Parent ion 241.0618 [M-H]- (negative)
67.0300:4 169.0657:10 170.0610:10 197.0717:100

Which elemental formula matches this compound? C13H10N2O3. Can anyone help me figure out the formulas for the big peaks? 197.0717 C12H9N2O-; 67.0300 C3H3N2-. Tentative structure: O=C(O)c1oc2ccccc2c1Cn1cccn1. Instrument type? Orbitrap ID-X. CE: 20% (normalized).
